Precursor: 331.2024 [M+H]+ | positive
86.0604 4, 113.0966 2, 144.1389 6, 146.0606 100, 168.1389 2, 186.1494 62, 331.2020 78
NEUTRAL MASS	330.1943
FORMULA	C19H26N2O3
RDBE	8
GROUPS	amide, lactam, benzene ring
SMILES	CN(CCC1CCOCC1)C(=O)CC1CC(=O)Nc2ccccc21
INSTRUMENT	Bruker timsTOF Pro 2
COLLISION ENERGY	20 eV
CCS	173.0
